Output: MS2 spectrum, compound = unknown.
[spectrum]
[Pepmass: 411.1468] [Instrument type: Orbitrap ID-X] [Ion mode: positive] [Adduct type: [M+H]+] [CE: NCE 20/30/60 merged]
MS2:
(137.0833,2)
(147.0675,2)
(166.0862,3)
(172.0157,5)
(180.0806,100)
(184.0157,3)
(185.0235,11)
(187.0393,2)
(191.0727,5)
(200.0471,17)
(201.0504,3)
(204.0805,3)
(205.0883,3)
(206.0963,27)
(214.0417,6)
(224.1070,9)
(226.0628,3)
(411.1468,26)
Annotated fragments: 206.0963 C15H12N+, 200.0471 C9H11ClNO2+, 180.0806 C13H10N+. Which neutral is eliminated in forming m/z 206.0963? C8H12ClNO3. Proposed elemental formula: C23H23ClN2O3. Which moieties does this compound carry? alcohol; methoxy; aniline nitrogen; benzene ring; indole; aryl chloride. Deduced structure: COc1cc(NCC(O)Cn2c3ccccc3c3ccccc32)c(OC)cc1Cl.
